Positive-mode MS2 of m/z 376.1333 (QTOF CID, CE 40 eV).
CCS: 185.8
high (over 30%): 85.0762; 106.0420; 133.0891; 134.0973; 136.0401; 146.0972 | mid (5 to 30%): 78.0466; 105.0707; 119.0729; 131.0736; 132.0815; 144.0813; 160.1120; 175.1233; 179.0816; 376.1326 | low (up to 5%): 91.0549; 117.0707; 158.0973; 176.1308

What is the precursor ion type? [M+H]+
Neutral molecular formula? C18H21N3O4S
Structure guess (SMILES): CN1CCN(S(=O)(=O)Cc2ccc([N+](=O)[O-])cc2)C(c2ccccc2)C1
Library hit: 4-methyl-1-[(4-nitrophenyl)methanesulfonyl]-2-phenylpiperazine
